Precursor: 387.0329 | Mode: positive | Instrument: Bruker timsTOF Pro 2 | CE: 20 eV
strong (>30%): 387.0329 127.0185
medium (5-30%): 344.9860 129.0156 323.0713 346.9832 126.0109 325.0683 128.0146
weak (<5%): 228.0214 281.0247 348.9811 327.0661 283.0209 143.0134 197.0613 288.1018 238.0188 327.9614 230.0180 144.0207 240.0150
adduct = [M+H]+
precursor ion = C16H17Cl2N2O3S+
formula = C16H16Cl2N2O3S
rdbe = 9
smiles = CC(C)NC(=O)c1ccc(Cl)c(S(=O)(=O)Nc2ccc(Cl)cc2)c1
name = 4-chloro-3-[(4-chlorophenyl)sulfamoyl]-N-(propan-2-yl)benzamide
